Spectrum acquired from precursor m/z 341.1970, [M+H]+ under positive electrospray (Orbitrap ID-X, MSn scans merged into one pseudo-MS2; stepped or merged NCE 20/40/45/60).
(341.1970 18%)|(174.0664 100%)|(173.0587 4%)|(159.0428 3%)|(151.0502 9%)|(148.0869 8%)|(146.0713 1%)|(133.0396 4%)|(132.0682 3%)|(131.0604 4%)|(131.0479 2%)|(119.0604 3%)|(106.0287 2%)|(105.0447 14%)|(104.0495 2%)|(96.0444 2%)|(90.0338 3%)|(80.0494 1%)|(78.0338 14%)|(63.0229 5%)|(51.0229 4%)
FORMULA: C19H24N4O2
PRECURSOR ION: C19H25N4O2+
FRAGMENTS: 174.0664 C9H8N3O+; 151.0502 C7H7N2O2+; 148.0869 C8H10N3+; 105.0447 C6H5N2+; 78.0338 C5H4N+
SMILES: C12OCCC1C(NC(=O)Nc1cc(C)c3nccn3c1)C21CCCC1
